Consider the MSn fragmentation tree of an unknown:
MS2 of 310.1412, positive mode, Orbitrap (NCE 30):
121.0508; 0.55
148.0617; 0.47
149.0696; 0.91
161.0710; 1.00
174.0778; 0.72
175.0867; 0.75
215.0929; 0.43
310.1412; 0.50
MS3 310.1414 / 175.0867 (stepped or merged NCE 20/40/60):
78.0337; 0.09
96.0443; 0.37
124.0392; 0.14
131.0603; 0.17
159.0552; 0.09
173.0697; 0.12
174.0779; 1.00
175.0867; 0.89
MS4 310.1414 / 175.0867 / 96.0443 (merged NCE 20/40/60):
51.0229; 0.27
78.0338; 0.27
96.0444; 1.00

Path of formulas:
C15H16N7O+, minus C5H5N5 gives C10H11N2O+, minus C5H5N gives C5H6NO+
1. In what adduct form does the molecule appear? [M+H]+
2. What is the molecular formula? C15H15N7O
3. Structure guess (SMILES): CN(C(=O)c1ccccn1)C1CN(c2ccc3nncn3n2)C1
